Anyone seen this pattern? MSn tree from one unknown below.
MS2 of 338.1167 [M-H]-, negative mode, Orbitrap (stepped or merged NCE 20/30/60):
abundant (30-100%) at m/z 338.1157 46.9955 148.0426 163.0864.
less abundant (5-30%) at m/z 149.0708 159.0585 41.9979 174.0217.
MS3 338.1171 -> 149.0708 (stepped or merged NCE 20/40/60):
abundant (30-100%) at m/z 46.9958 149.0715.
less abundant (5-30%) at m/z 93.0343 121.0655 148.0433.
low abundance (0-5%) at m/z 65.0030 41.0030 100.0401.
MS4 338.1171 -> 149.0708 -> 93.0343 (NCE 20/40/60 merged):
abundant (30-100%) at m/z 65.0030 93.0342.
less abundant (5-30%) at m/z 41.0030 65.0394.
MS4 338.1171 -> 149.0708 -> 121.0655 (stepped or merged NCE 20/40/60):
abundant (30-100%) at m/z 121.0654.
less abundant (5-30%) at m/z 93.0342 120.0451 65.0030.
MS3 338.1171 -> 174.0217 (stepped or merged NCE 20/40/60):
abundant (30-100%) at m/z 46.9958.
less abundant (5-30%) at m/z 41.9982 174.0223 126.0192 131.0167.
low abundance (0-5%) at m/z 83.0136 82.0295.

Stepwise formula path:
C15H20N3O4S- -(C9H12N2O)-> C6H8NO3S-
- Empirical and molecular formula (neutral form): C15H21N3O4S
- Molecular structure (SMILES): c1c2c(nn(CC(=O)NC(CCSC)C(=O)O)c1=O)CCCC2
